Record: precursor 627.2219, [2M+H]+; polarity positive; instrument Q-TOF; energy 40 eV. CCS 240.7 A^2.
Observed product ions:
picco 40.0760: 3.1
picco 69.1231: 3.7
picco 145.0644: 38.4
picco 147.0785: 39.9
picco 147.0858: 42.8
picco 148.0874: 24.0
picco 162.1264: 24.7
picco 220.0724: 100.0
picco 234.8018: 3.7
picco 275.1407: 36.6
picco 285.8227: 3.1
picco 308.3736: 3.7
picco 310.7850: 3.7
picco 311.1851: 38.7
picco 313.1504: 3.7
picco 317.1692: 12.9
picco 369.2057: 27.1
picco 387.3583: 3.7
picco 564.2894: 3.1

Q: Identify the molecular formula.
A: C16H15N3O4
Q: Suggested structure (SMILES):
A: O=C(O)c1cnc(C(=O)N2CCCC2c2ccc(O)cc2)cn1
Q: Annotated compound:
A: 5-[2-(4-hydroxyphenyl)pyrrolidine-1-carbonyl]pyrazine-2-carboxylic acid
